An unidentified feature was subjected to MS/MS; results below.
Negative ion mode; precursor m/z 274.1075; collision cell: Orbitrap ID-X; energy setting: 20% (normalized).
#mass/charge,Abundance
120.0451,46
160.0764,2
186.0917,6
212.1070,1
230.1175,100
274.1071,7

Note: [M-H]- assumed; M = 274.1075 + 1.0073 = 275.1148 Da.
How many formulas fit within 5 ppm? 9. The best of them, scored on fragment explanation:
C9H18N5O3P +0.2 ppm, 100%
C10H18ClN5O2 -0.5 ppm, 98%
C10H17F4NO3 +1.2 ppm, 65%
C15H17NO4 -3.6 ppm, 100%
C7H19ClFN5O3 -4.6 ppm, 70%
Coverage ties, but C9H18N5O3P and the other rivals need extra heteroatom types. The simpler C15H17NO4 is right (-3.6 ppm; RDBE 8).
Product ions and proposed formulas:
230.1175 C14H16NO2-, loss of carbon dioxide (CO2)
186.0917 C12H12NO-, loss of C3H4O3
120.0451 C7H6NO-, loss of C8H10O3
Q: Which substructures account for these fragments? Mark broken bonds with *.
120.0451 *Nc1ccc(C=O)cc1
What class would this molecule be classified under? Benzoyl derivatives
Confirmed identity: Obscurolide A2, C15H17NO4, CC(O)C=CC1OC(=O)CC1Nc1ccc(C=O)cc1
